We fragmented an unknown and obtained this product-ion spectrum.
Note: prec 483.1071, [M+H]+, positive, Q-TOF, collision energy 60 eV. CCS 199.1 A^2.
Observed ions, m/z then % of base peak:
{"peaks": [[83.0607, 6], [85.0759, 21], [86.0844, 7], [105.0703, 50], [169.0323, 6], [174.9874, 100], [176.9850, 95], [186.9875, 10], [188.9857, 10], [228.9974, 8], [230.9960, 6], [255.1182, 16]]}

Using [M+H]+, the arithmetic 483.1071 - 1.0073 gives 482.0998 Da for M.
Allowing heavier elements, C20H27BrN4O3S fits at +2.3 ppm (RDBE 9).
Identify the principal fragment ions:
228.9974 C8H10BrN2O+, loss of C12H18N2O2S
186.9875 C6H8BrN2+, loss of C14H20N2O3S
174.9874 C5H8BrN2+, loss of C15H20N2O3S
169.0323 C8H9O2S+, loss of C12H19BrN4O
105.0703 C8H9+, loss of C12H19BrN4O3S
86.0844 C4H10N2+, loss of C16H18BrN2O3S
85.0759 C4H9N2+, loss of C16H19BrN2O3S
Pretty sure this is Cc1ccc(S(=O)(=O)N2CCN(C(=O)CCn3nc(C)c(Br)c3C)CC2)cc1C - formula checks out as C20H27BrN4O3S.
